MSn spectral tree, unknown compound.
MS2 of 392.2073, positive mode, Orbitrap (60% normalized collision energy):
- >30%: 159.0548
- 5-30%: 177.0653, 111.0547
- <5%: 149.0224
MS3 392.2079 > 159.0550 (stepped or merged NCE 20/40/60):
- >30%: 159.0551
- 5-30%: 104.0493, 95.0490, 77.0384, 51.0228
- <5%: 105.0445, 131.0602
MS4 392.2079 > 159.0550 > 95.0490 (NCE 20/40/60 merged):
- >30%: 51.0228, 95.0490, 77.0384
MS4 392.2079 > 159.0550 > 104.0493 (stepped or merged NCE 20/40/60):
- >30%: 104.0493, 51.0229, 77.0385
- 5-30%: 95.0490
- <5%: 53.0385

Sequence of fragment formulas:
C22H26N5O2+ -(C13H19N3O)-> C9H7N2O+ -(C3N2)-> C6H7O+
C22H26N5O2+ -(C13H19N3O)-> C9H7N2O+ -(C2HNO)-> C7H6N+
1. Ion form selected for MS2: [M+H]+
2. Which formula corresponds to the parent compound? C22H25N5O2
3. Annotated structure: Cc1cnc(OCC23CCCC2CN(C(=O)c2nn(C)c4ccccc24)C3)nc1
